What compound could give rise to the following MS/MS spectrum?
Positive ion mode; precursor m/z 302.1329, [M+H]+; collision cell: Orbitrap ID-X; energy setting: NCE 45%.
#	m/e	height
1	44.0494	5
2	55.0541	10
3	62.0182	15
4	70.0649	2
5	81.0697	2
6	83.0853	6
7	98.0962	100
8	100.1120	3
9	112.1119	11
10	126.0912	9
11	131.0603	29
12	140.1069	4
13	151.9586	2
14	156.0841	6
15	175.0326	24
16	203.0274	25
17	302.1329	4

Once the [M+H]+ adduct is accounted for, M = 302.1329 - 1.0073 = 301.1256 Da.
Considering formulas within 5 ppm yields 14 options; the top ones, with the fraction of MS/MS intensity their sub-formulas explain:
C11H22F2NO4P +0.6 ppm, 80%
C13H20FN3O2S -1.3 ppm, 80%
C10H18F3N3O4 +2.3 ppm, 80%
C16H19N3OS +2.5 ppm, 99%
Alternative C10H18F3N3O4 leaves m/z 156.0841 unexplained; C16H19N3OS annotates it as C8H14NS+.
Most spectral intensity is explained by C16H19N3OS; it sits at +2.5 ppm with RDBE 9.
Key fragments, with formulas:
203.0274 C10H7N2OS+, loss of C6H13N
175.0326 C9H7N2S+, loss of C7H13NO
131.0603 C8H7N2+, loss of C8H13NOS
126.0912 C7H12NO+, loss of C9H8N2S
112.1119 C7H14N+, loss of C9H6N2OS
98.0962 C6H12N+, loss of C10H8N2OS
55.0541 C4H7+, loss of C12H13N3OS
For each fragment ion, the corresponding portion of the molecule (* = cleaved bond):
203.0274 *C(=O)CSc1ncnc2ccccc12
175.0326 *CSc1ncnc2ccccc12
131.0603 *c1ncnc2ccccc12
126.0912 *C(=O)N1CCCCCC1
Verdict: O=C(CSc1ncnc2ccccc12)N1CCCCCC1 (formula C16H19N3OS).
